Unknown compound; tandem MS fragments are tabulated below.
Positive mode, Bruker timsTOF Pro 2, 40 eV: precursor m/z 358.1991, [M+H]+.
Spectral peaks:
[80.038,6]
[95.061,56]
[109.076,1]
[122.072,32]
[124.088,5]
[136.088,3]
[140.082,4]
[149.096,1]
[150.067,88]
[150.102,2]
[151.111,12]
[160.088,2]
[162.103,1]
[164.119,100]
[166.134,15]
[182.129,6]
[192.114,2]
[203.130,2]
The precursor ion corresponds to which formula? C17H24N7O2+
For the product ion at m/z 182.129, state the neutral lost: C8H8N4O
Neutral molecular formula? C17H23N7O2
Identify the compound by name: N-[1-(1,3-dimethyl-1H-pyrazol-5-yl)-2-oxopiperidin-3-yl]-5-(dimethylamino)pyrazine-2-carboxamide
Structural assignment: Cc1cc(N2CCCC(NC(=O)c3cnc(N(C)C)cn3)C2=O)n(C)n1
